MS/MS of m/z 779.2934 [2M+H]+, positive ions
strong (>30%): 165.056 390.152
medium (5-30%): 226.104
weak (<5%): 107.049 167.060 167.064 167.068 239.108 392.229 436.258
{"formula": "C21H21F2NO4", "fragments": "390.152 C21H22F2NO4+, 226.104 C12H14F2NO+", "diagnostic_ions": "107.049 = hydroxybenzyl", "groups": "carboxylic acid; amide; benzene ring; aryl fluoride", "name": "2-[4-({1-[1-(2,6-difluorophenyl)cyclobutyl]-N-methylformamido}methyl)phenoxy]acetic acid", "smiles": "CN(Cc1ccc(OCC(=O)O)cc1)C(=O)C1(c2c(F)cccc2F)CCC1", "instrument": "Bruker timsTOF Pro 2", "collision_energy": "stepped 20/40/60 eV", "ccs": "250.1"}
